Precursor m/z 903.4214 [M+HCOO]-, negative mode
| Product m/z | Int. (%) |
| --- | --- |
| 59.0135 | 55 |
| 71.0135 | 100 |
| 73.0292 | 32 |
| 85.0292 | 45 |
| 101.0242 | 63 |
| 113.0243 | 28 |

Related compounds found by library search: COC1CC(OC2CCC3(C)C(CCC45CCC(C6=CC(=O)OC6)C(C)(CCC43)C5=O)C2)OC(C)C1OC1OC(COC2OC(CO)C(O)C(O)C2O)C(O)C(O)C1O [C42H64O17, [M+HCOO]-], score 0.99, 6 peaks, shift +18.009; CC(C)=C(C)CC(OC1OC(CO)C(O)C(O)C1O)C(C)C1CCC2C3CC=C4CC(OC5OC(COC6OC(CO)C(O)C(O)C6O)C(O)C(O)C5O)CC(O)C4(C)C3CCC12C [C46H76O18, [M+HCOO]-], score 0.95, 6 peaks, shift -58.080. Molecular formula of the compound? C42H66O18. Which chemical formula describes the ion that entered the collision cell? C43H67O20-. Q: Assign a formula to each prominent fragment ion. 113.0243 C5H5O3-; 101.0242 C4H5O3-; 85.0292 C4H5O2-; 73.0292 C3H5O2-; 71.0135 C3H3O2-; 59.0135 C2H3O2-. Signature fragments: 113.0243 = hexuronic-acid or hexose ring fragment, 59.0135 = acetate or sugar cross-ring ion. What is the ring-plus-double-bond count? 10. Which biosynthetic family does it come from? Terpenoids / Steroids. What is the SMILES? COC1C(O)C(OC2CCC3(C)C(CCC4C3CCC3(C)C(C5=CC(=O)OC5)CCC43O)C2)OC(C)C1OC1OC(COC2OC(CO)C(O)C(O)C2O)C(O)C(O)C1O. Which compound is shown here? Thevetin B. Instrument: Orbitrap ID-X. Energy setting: NCE 60.
